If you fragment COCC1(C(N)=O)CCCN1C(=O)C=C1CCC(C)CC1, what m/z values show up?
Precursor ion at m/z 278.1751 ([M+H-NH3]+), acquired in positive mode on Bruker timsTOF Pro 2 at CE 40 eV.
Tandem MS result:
# MEDIUM, 5–30 %
67.0541 [C5H7+],81.0697 [C6H9+],82.0652 [C5H8N+],95.0859 [C7H11+]
# TALL, > 30 %
93.0699 [C7H9+],109.1017 [C8H13+],114.0917 [C6H12NO+],137.0967 [C9H13O+]
